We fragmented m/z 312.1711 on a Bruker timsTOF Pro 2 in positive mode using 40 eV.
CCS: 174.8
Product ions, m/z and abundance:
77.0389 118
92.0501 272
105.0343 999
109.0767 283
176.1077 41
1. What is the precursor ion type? [M+H]+
2. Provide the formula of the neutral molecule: C18H21N3O2
3. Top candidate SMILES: CC(C)C(NC(=O)c1ccccc1)C(=O)NCc1ccccn1
